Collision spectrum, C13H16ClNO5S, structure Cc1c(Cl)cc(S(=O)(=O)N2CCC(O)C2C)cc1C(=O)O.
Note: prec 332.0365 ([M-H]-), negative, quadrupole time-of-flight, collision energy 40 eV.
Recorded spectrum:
strong (>30%): 188.9784 [C7H6ClO2S-] 203.9896 [C7H7ClNO2S-]
medium (5-30%): 125.0167 [C7H6Cl-] 260.0156 [C10H11ClNO3S-]
CCS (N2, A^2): 167.9
